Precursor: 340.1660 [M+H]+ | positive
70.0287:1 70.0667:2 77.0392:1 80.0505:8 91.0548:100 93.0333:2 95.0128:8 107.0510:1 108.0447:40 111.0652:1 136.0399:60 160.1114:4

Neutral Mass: 339.1583
Formula: C19H21N3O3
Fragments: 136.0399 C7H6NO2+; 108.0447 C6H6NO+; 95.0128 C5H3O2+; 91.0548 C7H7+; 80.0505 C5H6N+
Groups: amide; lactam; benzene ring; pyridine
Smiles: Cc1nc(O)ccc1C(=O)NC1CCCN(Cc2ccccc2)C1=O
Instrument: Bruker timsTOF Pro 2
Collision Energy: 60 eV
Ccs: 185.8
